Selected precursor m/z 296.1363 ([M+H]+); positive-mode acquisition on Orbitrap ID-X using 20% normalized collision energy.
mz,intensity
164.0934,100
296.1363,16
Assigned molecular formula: C12H17N5O4
Major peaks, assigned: 164.0934 C7H10N5+
Which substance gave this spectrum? N6,N6-Dimethyladenosine
Predicted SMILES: CN(C)c1ncnc2c1ncn2C1OC(CO)C(O)C1O
